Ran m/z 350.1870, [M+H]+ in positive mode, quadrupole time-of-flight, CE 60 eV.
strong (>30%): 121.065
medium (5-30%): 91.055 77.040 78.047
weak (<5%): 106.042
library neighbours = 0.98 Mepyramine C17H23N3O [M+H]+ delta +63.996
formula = C21H23N3O2
diagnostic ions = 121.065 = methoxybenzyl; 91.055 = benzyl/tropylium; 77.040 = phenyl
smiles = C=CCN(Cc1ccc(OC)cc1)Cc1cc(=O)n2cc(C)ccc2n1
